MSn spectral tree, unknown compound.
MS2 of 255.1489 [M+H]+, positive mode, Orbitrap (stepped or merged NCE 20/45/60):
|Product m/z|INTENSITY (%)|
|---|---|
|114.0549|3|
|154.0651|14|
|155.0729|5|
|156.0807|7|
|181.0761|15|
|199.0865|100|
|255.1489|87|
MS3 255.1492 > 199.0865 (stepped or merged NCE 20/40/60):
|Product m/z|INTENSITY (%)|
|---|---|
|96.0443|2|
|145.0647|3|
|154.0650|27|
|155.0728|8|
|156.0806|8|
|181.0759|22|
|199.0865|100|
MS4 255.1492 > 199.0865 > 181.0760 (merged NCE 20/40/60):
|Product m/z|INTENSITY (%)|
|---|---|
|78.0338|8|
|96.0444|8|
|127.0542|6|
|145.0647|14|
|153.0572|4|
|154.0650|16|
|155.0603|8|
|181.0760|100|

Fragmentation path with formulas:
C16H19N2O+ -(C4H8)-> C12H11N2O+ -(H2O)-> C12H9N2+
Formula	C16H18N2O
Smiles	c1ccc(C(=O)NC(C)(C)C)cc1-c1ccncc1
